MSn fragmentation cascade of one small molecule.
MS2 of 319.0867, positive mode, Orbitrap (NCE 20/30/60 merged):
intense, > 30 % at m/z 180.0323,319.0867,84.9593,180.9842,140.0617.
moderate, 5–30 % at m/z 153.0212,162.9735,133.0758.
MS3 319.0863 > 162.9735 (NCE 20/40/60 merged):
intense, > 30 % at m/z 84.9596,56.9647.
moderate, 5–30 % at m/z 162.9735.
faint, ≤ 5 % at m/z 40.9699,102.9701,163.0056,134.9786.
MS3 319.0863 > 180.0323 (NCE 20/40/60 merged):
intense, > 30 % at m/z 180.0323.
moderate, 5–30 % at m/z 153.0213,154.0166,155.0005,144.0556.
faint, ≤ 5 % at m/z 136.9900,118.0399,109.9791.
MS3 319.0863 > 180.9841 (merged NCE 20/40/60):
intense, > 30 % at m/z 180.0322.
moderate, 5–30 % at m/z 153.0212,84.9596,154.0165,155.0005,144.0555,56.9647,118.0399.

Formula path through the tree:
C14H13ClFN6+ -(C6H6FN3)-> C8H7ClN3+
adduct: [M+H]+
formula: C14H12ClFN6
smiles: N#Cc1cnc(N2CCN(c3ncc(F)cn3)CC2)c(Cl)c1
name: 5-Chloro-6-[4-(5-fluoropyrimidin-2-yl)piperazin-1-yl]pyridine-3-carbonitrile
